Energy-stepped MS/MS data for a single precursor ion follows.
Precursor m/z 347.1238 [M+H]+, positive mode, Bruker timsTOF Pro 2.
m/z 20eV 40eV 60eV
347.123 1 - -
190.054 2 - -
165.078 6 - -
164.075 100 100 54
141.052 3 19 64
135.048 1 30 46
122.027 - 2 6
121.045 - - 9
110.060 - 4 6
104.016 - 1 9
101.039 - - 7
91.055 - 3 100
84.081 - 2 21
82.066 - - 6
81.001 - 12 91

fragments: 164.075 C6H14NO2S+; 141.052 C8H7F2+; 135.048 C5H11O2S+; 84.081 C5H10N+; 81.001 CH5O2S+
formula: C15H20F2N2O3S
name: N-{[4-(difluoromethyl)phenyl]methyl}-6-methyl-1,1-dioxo-1lambda6,4-thiazepane-4-carboxamide
smiles: CC1CN(C(=O)NCc2ccc(C(F)F)cc2)CCS(=O)(=O)C1
